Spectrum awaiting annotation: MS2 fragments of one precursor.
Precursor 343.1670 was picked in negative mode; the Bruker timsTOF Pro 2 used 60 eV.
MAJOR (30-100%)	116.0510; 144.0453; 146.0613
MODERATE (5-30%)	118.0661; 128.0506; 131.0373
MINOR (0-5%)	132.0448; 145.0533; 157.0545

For [M-H]- the neutral molecule weighs 343.1670 + 1.0073 = 344.1743.
Tolerance 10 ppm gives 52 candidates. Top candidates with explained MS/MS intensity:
C12H24N8O2S 0.0 ppm, 100%
C19H24N2O4 +1.9 ppm, 100%
C13H25N6O3P +4.9 ppm, 100%
C17H21FN6O -5.3 ppm, 100%
C12H21FN8O3 +6.4 ppm, 100%
Tied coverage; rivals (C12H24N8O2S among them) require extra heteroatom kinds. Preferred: C19H24N2O4, +1.9 ppm, RDBE 9.
Given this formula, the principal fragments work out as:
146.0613 C9H8NO-, loss of C10H15NO3
144.0453 C9H6NO-, loss of C10H17NO3
131.0373 C8H5NO-, loss of C11H18NO3
128.0506 C9H6N-, loss of C10H17NO4
118.0661 C8H8N-, loss of C11H15NO4
116.0510 C8H6N-, loss of C11H17NO4
Assigned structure C(=O)(OC)C1(NC(=O)CC2C(=O)Nc3ccccc32)CCCCCC1; molecular formula C19H24N2O4.
